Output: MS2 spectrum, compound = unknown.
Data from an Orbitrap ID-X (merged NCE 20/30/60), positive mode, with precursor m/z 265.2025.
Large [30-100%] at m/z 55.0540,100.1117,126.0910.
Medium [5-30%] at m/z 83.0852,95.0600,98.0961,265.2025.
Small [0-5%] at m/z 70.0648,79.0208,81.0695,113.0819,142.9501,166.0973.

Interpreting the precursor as [M+H]+ gives M = 265.2025 - 1.0073, i.e. 264.1952 Da.
Exam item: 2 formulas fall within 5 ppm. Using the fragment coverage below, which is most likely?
C14H24N4O +0.8 ppm, 99%
C11H25FN4O2 -3.5 ppm, 67%
Fragment-based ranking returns C14H24N4O; error = +0.8 ppm, RDBE = 5.
So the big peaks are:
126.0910 C7H12NO+, loss of C7H13N3
100.1117 C6H14N+, loss of C8H11N3O
95.0600 C5H7N2+, loss of C9H18N2O
83.0852 C6H11+, loss of C8H14N4O
55.0540 C4H7+, loss of C10H18N4O
Matched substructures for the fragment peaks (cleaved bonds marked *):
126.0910 *C(=O)N1CCCCC1C
100.1117 *N1CCCCC1C
95.0600 *Cc1cn[nH]c1C
83.0852 *CCCCC(*)C
Answer: 2-methyl-N-[3-(5-methyl-1H-pyrazol-4-yl)propyl]piperidine-1-carboxamide; C14H24N4O; Cc1[nH]ncc1CCCNC(=O)N1CCCCC1C
